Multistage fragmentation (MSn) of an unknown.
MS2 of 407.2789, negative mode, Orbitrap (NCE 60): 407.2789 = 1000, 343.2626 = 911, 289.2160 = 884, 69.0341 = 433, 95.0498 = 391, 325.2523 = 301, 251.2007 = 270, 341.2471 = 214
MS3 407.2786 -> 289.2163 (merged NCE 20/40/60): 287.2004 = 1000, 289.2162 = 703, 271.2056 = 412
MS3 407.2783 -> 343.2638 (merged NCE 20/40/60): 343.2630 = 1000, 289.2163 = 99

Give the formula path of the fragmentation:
C24H39O5- -(C5H10O3)-> C19H29O2-
C24H39O5- -(CH4O3)-> C23H35O2-
Adduct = [M-H]-
Formula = C24H40O5
Class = Steroids and steroid derivatives / Bile acids, alcohols and derivatives
Np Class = Terpenoids; Steroids; Cholane steroids
Smiles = C1(O)CC2C(C(O)CC3CC(O)CCC32C)C2CCC(C(C)CCC(=O)O)C12C
